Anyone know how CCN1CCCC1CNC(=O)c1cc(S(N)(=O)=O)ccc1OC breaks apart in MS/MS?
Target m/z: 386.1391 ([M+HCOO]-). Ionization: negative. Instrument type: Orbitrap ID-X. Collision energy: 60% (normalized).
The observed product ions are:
# S, over 30%
156.0120 [C6H6NO2S-] 79.9806 [H2NO2S-]
# M, 5 to 30%
61.9701 [NOS-] 44.9977
# W, up to 5%
92.0501 [C6H6N-] 261.1482 139.9934 63.9619 [O2S-]
